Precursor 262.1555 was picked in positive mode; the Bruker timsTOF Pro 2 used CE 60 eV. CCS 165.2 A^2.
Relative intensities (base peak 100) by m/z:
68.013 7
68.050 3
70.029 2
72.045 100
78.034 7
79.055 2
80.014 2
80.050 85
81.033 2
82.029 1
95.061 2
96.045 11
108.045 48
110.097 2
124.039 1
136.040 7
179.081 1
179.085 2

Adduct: [M+H]+
Neutral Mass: 261.1477
Precursor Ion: C14H20N3O2+
Formula: C14H19N3O2
Rdbe: 7
Groups: amide; tertiary amine
Smiles: O=C(NCCN1CC=CCC1)c1cc(C2CC2)no1
